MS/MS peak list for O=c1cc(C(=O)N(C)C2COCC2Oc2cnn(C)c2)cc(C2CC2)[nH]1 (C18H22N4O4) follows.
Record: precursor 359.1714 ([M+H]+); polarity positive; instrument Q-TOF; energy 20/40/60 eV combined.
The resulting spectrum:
• 79.055; 8
• 106.066; 18 = C7H8N+
• 107.050; 6
• 134.061; 15 = C8H8NO+
• 162.056; 30 = C9H8NO2+
• 245.129; 20 = C14H17N2O2+
• 261.124; 5 = C14H17N2O3+
• 359.173; 100 = C18H23N4O4+
